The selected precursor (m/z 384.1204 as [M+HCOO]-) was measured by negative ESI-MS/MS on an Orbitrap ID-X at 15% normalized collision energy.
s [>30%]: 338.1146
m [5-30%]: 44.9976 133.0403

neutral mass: 339.1219
formula: C18H17N3O4
precursor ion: C19H18N3O6-
fragments: 338.1146 C18H16N3O4-, 133.0403 C7H5N2O-, 44.9976 CHO2-
smiles: COC(=O)c1ccc(C(=O)NCCn2cc(-c3ccco3)cn2)cc1
